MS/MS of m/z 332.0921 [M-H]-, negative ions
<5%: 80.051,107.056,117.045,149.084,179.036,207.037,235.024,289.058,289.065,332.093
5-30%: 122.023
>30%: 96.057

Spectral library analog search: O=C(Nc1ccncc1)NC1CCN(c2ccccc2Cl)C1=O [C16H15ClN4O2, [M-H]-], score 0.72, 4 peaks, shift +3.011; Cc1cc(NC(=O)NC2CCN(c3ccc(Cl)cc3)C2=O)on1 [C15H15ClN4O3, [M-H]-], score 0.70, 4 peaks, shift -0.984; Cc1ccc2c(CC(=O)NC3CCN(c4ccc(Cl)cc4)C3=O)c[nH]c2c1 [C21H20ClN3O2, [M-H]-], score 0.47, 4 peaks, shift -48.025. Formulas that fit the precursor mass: C15H16ClN5O2 (+0.4 ppm), C17H16FNO5 (-5.6 ppm), C13H12F5N5 (-5.7 ppm), C7H21Cl2N9S (-7.2 ppm), C14H21FNO3PS (+9.0 ppm); 73 CHNOPSFCl formulas within 10 ppm. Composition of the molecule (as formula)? C15H16ClN5O2. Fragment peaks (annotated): 96.057 C4H6N3-, 80.051 C5H6N-. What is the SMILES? C(=O)(Cc1cnnn1C)NC1CCN(c2ccccc2Cl)C1=O. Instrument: Bruker timsTOF Pro 2. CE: 40 eV. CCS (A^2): 177.3.
